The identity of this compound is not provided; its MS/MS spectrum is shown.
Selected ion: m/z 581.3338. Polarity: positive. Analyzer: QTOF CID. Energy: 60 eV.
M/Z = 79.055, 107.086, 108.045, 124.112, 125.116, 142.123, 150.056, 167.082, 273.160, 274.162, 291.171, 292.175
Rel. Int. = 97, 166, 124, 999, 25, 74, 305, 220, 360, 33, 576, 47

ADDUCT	[2M+H]+
FORMULA	C16H22N2O3
SMILES	O=C(CCc1ccc(=O)[nH]c1)N1CCC(O)C12CCCC2
NAME	5-(3-{4-hydroxy-1-azaspiro[4.4]nonan-1-yl}-3-oxopropyl)-1,2-dihydropyridin-2-one
